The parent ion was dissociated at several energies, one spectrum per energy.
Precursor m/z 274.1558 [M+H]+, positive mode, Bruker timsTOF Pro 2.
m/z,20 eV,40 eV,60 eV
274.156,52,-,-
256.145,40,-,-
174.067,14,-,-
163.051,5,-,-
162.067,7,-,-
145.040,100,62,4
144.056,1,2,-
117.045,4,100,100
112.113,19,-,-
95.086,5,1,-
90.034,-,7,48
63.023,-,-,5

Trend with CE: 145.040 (C8H5N2O+) dominant early, 117.045 (C7H5N2+) dominant late.
fragments	256.145 C15H18N3O+, 174.067 C9H8N3O+, 145.040 C8H5N2O+, 117.045 C7H5N2+, 112.113 C7H14N+, 90.034 C6H4N+
formula	C15H19N3O2
smiles	O=C(NCC(CO)C1CCC1)c1cc2cccn2cn1
